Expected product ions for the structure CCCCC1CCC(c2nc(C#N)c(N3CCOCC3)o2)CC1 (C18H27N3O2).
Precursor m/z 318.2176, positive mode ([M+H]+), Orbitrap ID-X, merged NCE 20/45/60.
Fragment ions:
55.0540 191 C4H7+
67.0540 52 C5H7+
69.0696 82 C5H9+
81.0697 108 C6H9+
83.0853 183 C6H11+
95.0853 77 C7H11+
97.1009 61 C7H13+
125.0707 42 C6H9N2O+
152.0819 47 C7H10N3O+
159.0915 200 C10H11N2+
167.0855 109
318.2181 999 C18H28N3O2+
